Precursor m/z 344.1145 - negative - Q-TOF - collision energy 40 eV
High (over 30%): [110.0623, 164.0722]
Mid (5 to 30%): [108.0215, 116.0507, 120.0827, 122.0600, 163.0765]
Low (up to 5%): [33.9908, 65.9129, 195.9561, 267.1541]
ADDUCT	[M-H]-
NEUTRAL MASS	345.1212
PRECURSOR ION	C18H18NO6-
FORMULA	C18H19NO6
RDBE	10
GROUPS	carboxylic acid, amide, methoxy, benzene ring, furan
SMILES	COc1ccc2c(c1)OCC(C(=O)NCc1cc(C(=O)O)c(C)o1)C2
